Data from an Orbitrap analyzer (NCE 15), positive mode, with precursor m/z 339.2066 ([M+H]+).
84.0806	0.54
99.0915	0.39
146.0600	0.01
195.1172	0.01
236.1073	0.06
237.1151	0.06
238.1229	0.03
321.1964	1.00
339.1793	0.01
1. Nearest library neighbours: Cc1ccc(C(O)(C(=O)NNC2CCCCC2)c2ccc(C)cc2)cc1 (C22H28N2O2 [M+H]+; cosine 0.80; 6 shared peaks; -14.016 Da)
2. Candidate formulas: C21H26N2O2 (-0.3 ppm), C11H24F2N8O2 (+0.9 ppm), C14H23FN8O (+4.3 ppm); 13 CHNOPSFCl formulas within 5 ppm
3. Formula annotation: C21H26N2O2
4. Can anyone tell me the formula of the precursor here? C21H27N2O2+
5. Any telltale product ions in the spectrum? 84.0806 = tetrahydropyridinium (piperidine type)
6. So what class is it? Diphenylmethanes
7. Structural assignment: Cc1cccc(C(O)(C(=O)NN2CCCCC2)c2cccc(C)c2)c1
